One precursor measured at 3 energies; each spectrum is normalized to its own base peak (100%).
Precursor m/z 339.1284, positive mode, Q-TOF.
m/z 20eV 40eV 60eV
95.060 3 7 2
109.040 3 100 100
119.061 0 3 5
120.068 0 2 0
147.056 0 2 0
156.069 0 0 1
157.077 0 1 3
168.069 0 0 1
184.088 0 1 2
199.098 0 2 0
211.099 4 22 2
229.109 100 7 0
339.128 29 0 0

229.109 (C12H13N4O+) dominates at low energy and 109.040 (C5H5N2O+) at high energy.
adduct	[M+H]+
formula	C18H18N4OS
smiles	Cn1nccc1C(=O)Nc1ccccc1N1CCc2sccc2C1
name	1-methyl-N-(2-{4H,5H,6H,7H-thieno[3,2-c]pyridin-5-yl}phenyl)-1H-pyrazole-5-carboxamide
